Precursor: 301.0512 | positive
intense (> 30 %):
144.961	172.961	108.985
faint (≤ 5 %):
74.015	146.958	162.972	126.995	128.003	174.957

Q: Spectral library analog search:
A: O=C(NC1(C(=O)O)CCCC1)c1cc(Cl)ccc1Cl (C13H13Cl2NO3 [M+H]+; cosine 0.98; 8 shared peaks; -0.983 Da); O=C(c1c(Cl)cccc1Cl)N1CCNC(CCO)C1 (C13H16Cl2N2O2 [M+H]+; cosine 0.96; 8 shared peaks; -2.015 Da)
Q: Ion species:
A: [M+H]+
Q: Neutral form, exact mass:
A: 300.0432
Q: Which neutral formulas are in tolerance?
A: C13H14Cl2N2O2 (+2.3 ppm), C9H12N6O2S2 (-8.0 ppm), C16H10ClFN2O (-8.8 ppm); 69 CHNOPSFCl formulas within 10 ppm
Q: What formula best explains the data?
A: C13H14Cl2N2O2
Q: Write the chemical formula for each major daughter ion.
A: 144.961 C6H3Cl2+, 108.985 C6H2Cl+, 74.015 C6H2+
Q: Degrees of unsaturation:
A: 7
Q: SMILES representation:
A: CC1CN(C(=O)c2ccc(Cl)cc2Cl)CC1C(N)=O
Q: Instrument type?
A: Bruker timsTOF Pro 2
Q: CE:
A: 60 eV
Q: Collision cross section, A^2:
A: 163.2
